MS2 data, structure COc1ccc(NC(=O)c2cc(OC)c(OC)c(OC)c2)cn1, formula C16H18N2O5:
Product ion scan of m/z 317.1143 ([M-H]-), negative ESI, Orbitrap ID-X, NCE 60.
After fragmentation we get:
41.9980 (0.437)
44.9976 (0.198)
109.0290 (0.143)
120.0084 (0.157)
135.0194 (0.630)
135.0320 (0.192)
137.0239 (0.615)
214.0142 (0.136)
243.0407 (0.567)
244.0495 (0.146)
272.0435 (1.000)
287.0673 (0.502)
